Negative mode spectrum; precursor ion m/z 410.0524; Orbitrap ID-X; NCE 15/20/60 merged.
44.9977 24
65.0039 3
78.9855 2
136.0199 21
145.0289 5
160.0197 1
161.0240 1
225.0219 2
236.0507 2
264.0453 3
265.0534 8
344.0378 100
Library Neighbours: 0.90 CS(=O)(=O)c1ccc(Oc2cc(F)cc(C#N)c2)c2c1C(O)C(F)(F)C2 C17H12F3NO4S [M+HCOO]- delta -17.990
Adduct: [M+HCOO]-
Neutral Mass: 365.0533
Formula: C17H13F2NO4S
Precursor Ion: C18H14F2NO6S-
Groups: sulfone, alcohol, nitrile, benzene ring, aryl fluoride
Smiles: CS(=O)(=O)c1ccc(Oc2cc(F)cc(C#N)c2)c2c1C(O)C(F)C2
Name: HIF-2alpha-IN-2
